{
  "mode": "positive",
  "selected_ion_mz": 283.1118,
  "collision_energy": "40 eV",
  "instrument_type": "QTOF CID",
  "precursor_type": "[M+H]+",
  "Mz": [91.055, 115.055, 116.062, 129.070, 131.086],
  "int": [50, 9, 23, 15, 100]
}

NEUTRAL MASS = 282.1038
FRAGMENTS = 131.086 C10H11+; 116.062 C9H8+; 91.055 C7H7+
FORMULA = C13H18N2O3S
SMILES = Cc1cccc(C2(C(=O)NCCS(N)(=O)=O)CC2)c1
